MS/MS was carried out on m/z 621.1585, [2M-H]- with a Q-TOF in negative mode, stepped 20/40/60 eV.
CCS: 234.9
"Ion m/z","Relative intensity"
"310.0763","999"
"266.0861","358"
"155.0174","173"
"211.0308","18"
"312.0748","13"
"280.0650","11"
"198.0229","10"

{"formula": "C14H17NO5S", "precursor_ion": "C28H33N2O10S2-", "fragments": "310.0763 C14H16NO5S-; 266.0861 C13H16NO3S-; 155.0174 C7H7O2S-", "groups": "carboxylic acid; amide; sulfone; benzene ring; pyrrolidine", "name": "1-(4-methanesulfonylbenzoyl)-3-methylpyrrolidine-3-carboxylic acid", "smiles": "CC1(C(=O)O)CCN(C(=O)c2ccc(S(C)(=O)=O)cc2)C1"}
